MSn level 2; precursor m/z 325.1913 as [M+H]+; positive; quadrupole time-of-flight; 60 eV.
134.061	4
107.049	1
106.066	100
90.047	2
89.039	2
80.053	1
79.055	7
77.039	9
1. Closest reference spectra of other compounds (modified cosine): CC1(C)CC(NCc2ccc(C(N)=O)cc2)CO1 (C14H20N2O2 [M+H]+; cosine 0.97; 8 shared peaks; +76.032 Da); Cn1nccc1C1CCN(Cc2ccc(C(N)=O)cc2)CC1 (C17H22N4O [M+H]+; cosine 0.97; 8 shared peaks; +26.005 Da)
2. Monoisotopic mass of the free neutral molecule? 324.1838
3. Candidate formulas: C12H26ClFN6O (-0.1 ppm), C20H24N2O2 (+0.8 ppm), C13H24N8S (-1.4 ppm), C8H21F5N8 (+9.5 ppm); 28 CHNOPSFCl formulas within 10 ppm
4. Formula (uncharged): C20H24N2O2
5. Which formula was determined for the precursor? C20H25N2O2+
6. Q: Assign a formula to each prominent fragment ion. 106.066 C7H8N+, 79.055 C6H7+, 77.039 C6H5+
7. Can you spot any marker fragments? 77.039 = phenyl
8. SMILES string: COc1ccc(C2CCN(Cc3ccc(C(N)=O)cc3)CC2)cc1
